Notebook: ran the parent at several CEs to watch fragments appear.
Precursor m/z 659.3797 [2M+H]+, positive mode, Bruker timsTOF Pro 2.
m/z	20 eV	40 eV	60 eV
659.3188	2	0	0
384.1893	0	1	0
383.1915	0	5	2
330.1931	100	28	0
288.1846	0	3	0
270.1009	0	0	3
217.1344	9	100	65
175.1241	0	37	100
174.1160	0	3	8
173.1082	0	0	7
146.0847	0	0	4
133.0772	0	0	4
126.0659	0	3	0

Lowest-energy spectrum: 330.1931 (C17H24N5O2+) on top. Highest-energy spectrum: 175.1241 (C11H15N2+) on top.
{"fragments": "330.1931 C17H24N5O2+, 217.1344 C13H17N2O+, 175.1241 C11H15N2+", "formula": "C17H23N5O2", "smiles": "CC(=O)N1CC(C)CN(Cc2nc(N(C)C)no2)c2ccccc21"}
